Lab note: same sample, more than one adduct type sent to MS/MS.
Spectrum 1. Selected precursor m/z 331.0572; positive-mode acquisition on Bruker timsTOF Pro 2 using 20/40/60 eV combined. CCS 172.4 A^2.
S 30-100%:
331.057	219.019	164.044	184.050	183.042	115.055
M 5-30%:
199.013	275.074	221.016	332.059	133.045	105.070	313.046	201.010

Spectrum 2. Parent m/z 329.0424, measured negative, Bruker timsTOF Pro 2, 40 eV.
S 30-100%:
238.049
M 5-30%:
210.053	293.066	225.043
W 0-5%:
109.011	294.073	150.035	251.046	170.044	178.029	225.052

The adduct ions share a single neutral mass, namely 330.0499 from 331.0572 as [M+H]+, 330.0497 from 329.0424 as [M-H]-.
Formula: C13H10ClF3N4O
Fragments: from the [M-H]- precursor, 294.073 C13H9F3N4O-, 293.066 C13H8F3N4O-, 210.053 C11H7F3N-
Smiles: O=C(Nc1nnc[nH]1)C1(c2cc(C(F)(F)F)ccc2Cl)CC1
